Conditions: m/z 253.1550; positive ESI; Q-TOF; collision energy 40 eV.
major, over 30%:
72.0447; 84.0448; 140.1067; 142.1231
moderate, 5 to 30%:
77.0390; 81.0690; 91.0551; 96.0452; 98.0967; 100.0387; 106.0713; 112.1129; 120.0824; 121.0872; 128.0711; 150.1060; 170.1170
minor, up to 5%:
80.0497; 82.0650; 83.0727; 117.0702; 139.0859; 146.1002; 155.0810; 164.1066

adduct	[M+H]+
neutral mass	252.1474
candidate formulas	C13H20N2O3 (+1.3 ppm), C12H25ClO3 (-5.9 ppm), C13H20F4 (-9.5 ppm); 10 CHNOPSFCl formulas within 10 ppm
formula	C13H20N2O3
smiles	CC1(C2CC2)COCCN1C(=O)C1CCC(=O)N1
